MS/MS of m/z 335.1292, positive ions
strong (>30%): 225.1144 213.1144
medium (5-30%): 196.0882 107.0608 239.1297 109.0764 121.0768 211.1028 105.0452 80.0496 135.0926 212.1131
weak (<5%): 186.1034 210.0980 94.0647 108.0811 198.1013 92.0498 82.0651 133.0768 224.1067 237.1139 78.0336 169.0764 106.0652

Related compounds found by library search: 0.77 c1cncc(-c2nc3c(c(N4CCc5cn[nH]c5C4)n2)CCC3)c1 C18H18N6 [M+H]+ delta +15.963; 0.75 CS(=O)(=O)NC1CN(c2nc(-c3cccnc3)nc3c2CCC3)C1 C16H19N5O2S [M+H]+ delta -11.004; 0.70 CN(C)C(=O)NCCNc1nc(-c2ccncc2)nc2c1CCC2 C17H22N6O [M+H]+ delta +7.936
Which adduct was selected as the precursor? [M+H]+
Candidate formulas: C14H15F5N4 (+0.7 ppm), C14H18N6O2S (+2.2 ppm), C12H23N4O3PS (-2.8 ppm), C13H23ClN4O2S (-3.3 ppm); 74 CHNOPSFCl formulas within 10 ppm
Determine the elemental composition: C14H18N6O2S
Identify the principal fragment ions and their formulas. 239.1297 C14H15N4+; 225.1144 C13H13N4+; 213.1144 C12H13N4+; 196.0882 C12H10N3+; 121.0768 C7H9N2+; 80.0496 C5H6N+
Count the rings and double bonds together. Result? 9
Structure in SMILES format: NS(=O)(=O)NCCNc1nc(-c2cccnc2)nc2c1CCC2
Instrument: Bruker timsTOF Pro 2
Collision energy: 60 eV
Collision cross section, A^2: 178.1
